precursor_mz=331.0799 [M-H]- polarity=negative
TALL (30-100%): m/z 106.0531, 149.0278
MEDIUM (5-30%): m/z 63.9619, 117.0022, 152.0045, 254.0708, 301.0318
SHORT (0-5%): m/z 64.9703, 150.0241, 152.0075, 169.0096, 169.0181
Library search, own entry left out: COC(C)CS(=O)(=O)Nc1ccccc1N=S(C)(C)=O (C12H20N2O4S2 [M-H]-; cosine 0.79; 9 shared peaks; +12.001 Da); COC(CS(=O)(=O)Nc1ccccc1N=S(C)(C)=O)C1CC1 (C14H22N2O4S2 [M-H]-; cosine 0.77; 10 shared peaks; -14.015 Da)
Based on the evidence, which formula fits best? C13H20N2O4S2
Write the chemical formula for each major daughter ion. 301.0318 C11H13N2O4S2-; 149.0278 C5H9O3S-; 117.0022 C4H5O2S-
Equivalents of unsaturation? 5
Does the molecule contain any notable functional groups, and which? aniline nitrogen, sulfonamide, benzene ring
Annotated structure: C1COC(CS(=O)(=O)Nc2ccccc2N=S(C)(C)=O)C1
What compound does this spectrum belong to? N-(2-{[dimethyl(oxo)-lambda6-sulfanylidene]amino}phenyl)-1-(oxolan-2-yl)methanesulfonamide
Instrument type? Bruker timsTOF Pro 2
Which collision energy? 40 eV
CCS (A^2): 172.3
